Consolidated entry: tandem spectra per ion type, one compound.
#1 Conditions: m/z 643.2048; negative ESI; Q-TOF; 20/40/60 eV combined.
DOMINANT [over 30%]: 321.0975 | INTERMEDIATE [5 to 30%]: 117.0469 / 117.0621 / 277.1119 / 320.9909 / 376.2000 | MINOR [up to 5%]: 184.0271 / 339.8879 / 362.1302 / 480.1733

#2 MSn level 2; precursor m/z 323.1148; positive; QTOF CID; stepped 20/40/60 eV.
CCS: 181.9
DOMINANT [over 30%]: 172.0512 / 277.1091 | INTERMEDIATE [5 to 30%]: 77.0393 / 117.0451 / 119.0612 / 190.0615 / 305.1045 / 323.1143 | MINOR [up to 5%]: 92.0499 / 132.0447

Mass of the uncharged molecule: 322.1060 from 643.2048 as [2M-H]-; 322.1075 from 323.1148 as [M+H]+.
- Write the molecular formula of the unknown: C17H14N4O3
- Label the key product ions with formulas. from the [M+H]+ precursor, 305.1045 C17H13N4O2+; 277.1091 C16H13N4O+; 172.0512 C9H6N3O+; 92.0499 C6H6N+; 77.0393 C6H5+
- Structure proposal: O=C(O)Cc1cccc(NC(=O)c2ncn(-c3ccccc3)n2)c1
- Known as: 2-[3-(1-phenyl-1H-1,2,4-triazole-3-amido)phenyl]acetic acid
